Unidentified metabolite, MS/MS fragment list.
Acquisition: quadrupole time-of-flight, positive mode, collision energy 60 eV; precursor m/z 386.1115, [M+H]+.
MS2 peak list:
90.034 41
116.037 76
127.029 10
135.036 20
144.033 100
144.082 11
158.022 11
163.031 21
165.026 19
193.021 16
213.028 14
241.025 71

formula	C20H14F3N3O2
groups	amide, benzene ring, trifluoromethyl
smiles	C1CC12CN(C(=O)c1ccc(-c3noc(C(F)(F)F)n3)cc1)c1ccccc12
